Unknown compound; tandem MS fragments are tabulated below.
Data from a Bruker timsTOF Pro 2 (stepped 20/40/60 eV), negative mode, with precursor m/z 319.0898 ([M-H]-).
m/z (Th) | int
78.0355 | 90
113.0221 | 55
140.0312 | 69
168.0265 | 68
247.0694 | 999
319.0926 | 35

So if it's [M-H]-, the molecule itself is 319.0898 + 1.0073 = 320.0971 Da.
Of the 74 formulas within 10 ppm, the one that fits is C16H14F2N2O3 (-0.5 ppm, RDBE 10).
Fragment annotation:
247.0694 C13H9F2N2O-, loss of C3H4O2
168.0265 C8H4F2NO-, loss of C8H9NO2
140.0312 C7H4F2N-, loss of C9H9NO3
113.0221 C6H3F2-, loss of C10H10N2O3
78.0355 C5H4N-, loss of C11H9F2NO3
Compound: O=C(c1cccnc1)N(CCC(=O)O)Cc1ccc(F)c(F)c1; Formula: C16H14F2N2O3
